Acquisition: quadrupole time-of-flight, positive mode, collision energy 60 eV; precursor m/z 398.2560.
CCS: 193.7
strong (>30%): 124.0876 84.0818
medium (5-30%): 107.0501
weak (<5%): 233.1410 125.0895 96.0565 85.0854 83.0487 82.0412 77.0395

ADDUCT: [M+H]+
CANDIDATE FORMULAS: C13H33FN9O2P (+2.1 ppm), C22H31N5O2 (+2.4 ppm), C22H39NOS2 (+3.6 ppm); 36 CHNOPSFCl formulas within 10 ppm
FORMULA: C22H31N5O2
FRAGMENTS: 124.0876 C6H10N3+; 107.0501 C7H7O+; 84.0818 C5H10N+; 82.0412 C3H4N3+
GROUPS: urea; benzene ring; piperidine
SMILES: CC(C)Oc1ccccc1CNC(=O)N1CCCCC1c1nnc2n1CCCC2
